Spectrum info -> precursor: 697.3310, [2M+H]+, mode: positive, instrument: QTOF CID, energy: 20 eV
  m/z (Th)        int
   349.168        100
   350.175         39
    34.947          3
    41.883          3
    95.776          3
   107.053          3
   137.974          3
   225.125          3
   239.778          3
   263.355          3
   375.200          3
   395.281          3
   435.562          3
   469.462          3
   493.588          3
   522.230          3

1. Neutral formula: C17H24N4O2S
2. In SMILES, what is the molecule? CCN(CC)S(=O)(=O)c1cc(C)c(C)c(NCc2ncccn2)c1
